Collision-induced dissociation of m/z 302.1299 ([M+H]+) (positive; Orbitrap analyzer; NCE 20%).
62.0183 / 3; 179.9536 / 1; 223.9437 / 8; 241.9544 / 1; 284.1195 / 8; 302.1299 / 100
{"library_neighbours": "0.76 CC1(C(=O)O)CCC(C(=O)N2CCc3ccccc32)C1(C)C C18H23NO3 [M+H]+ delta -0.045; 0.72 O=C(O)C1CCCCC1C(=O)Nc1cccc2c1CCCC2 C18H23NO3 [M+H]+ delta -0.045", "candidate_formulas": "C16H16FN3O2 (-0.1 ppm), C7H18F2N7O2P (-0.5 ppm), C11H16F5N3O (+4.2 ppm); 17 CHNOPSFCl formulas within 5 ppm", "formula": "C16H16FN3O2", "fragments": "284.1195 C16H15FN3O+", "groups": "carboxylic acid; benzene ring; piperidine; aryl fluoride", "smiles": "O=C(O)C1CCCN(c2ccc(-c3ccc(F)cc3)nn2)C1"}
